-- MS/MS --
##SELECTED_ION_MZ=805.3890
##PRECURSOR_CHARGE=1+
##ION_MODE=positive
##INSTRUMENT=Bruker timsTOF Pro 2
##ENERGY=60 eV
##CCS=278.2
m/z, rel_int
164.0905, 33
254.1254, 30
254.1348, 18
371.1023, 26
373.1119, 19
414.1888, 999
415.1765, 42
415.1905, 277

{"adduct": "[2M+Na]+", "neutral_mass": "391.2008", "formula": "C22H25N5O2", "rdbe": "13", "smiles": "C1CCC2CN(C(=O)c3c[nH]c(CC)n3)CC12c1nc(Cc2ccccc2)no1"}
